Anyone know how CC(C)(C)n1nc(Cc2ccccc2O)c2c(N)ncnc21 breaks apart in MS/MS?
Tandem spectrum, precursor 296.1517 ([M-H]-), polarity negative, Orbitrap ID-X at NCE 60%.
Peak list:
mz,intensity
240.0884,13
239.0806,33
238.0727,54
222.0782,13
221.0699,31
213.0776,80
212.0697,12
210.0668,23
183.0560,24
146.0468,59
134.0468,85
119.0358,37
118.0408,12
107.0359,60
93.0341,100
65.0140,12
